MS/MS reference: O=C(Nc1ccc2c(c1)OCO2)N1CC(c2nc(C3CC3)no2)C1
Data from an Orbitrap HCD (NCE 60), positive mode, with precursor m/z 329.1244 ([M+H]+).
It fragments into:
strong (>30%): 55.0175
medium (5-30%): 41.0384 83.0599 95.0599 136.0389 137.0705
weak (<5%): 54.0335 68.0490 164.0332
